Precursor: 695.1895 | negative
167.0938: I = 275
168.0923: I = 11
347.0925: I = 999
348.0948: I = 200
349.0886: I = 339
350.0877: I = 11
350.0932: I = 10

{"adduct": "[2M-H]-", "formula": "C16H17ClN4O3", "fragments": "167.0938 C7H11N4O-", "smiles": "O=C(C1Cc2cc(Cl)ccc2O1)N1CCC(c2nc(=O)[nH][nH]2)CC1", "instrument": "Bruker timsTOF Pro 2", "collision_energy": "20/40/60 eV combined", "ccs": "262.3"}
